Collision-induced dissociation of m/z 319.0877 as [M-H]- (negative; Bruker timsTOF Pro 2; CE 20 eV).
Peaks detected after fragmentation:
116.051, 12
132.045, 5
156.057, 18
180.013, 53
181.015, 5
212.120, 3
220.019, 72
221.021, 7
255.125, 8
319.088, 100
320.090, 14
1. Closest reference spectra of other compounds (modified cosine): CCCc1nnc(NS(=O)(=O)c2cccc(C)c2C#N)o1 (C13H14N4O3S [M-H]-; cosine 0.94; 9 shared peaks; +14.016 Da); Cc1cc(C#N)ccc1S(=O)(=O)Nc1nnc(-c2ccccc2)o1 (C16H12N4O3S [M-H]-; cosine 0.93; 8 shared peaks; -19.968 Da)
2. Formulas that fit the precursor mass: C14H14ClFN6 (-0.9 ppm), C14H16N4O3S (+2.1 ppm), C17H12F4N2 (+4.1 ppm), C10H22ClFN2O4S (-7.2 ppm); 74 CHNOPSFCl formulas within 10 ppm
3. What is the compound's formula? C14H16N4O3S
4. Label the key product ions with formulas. 220.019 C9H6N3O2S-, 180.013 C8H6NO2S-, 116.051 C8H6N-
5. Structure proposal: Cc1cccc(S(=O)(=O)Nc2nnc(CC(C)C)o2)c1C#N
6. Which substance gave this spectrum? 2-cyano-3-methyl-N-[5-(2-methylpropyl)-1,3,4-oxadiazol-2-yl]benzene-1-sulfonamide
